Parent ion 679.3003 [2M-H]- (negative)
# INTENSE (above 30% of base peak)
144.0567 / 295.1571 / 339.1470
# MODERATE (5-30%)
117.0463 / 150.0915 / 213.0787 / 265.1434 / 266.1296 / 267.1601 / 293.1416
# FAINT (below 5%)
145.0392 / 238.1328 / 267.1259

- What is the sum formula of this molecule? C18H20N4O3
- Main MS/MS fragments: 339.1470 C18H19N4O3-, 295.1571 C17H19N4O-, 144.0567 C8H6N3-
- What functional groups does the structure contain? carboxylic acid; amide; benzene ring; pyrrolidine
- What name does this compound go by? 1-[4-(1H-1,2,4-triazol-1-yl)benzoyl]-octahydro-1H-indole-2-carboxylic acid
- Give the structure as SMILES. O=C(O)C1CC2CCCCC2N1C(=O)c1ccc(-n2cncn2)cc1
- Which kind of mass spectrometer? Bruker timsTOF Pro 2
- Collision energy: 60 eV
- CCS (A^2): 255.2
